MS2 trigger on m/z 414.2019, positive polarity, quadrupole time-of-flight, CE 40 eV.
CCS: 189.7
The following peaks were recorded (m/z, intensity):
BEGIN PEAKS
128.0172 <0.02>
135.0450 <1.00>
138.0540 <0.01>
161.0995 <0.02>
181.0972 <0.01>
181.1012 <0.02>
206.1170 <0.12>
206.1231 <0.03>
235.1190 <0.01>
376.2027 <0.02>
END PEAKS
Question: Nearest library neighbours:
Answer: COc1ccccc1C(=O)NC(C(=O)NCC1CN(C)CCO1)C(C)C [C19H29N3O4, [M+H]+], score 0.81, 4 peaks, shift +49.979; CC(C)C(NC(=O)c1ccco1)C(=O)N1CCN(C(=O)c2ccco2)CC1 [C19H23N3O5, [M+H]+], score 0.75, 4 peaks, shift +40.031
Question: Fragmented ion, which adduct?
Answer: [M+H]+
Question: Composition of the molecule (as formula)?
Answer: C22H27N3O5
Question: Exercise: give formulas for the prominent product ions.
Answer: 206.1170 C12H16NO2+, 135.0450 C8H7O2+
Question: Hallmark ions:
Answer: 135.0450 = methylenedioxybenzyl or methoxybenzoyl
Question: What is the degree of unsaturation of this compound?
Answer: 11
Question: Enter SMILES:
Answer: COc1ccccc1C(=O)NC(C(=O)N1CCN(C(=O)c2ccco2)CC1)C(C)C
